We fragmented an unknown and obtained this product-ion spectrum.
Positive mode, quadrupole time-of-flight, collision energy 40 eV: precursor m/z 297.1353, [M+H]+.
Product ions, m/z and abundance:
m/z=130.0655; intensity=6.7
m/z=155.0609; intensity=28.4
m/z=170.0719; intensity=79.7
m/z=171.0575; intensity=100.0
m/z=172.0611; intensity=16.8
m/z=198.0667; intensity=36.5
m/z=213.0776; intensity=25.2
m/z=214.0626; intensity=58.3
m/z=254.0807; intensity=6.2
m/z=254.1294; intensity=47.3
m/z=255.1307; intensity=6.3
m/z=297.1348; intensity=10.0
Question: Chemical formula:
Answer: C16H16N4O2
Question: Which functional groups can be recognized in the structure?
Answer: benzene ring; pyrimidine
Question: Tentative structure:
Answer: CC(C)Cc1nc(-c2ccc(Oc3ncccn3)cc2)no1
Question: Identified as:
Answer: 2-{4-[5-(2-methylpropyl)-1,2,4-oxadiazol-3-yl]phenoxy}pyrimidine
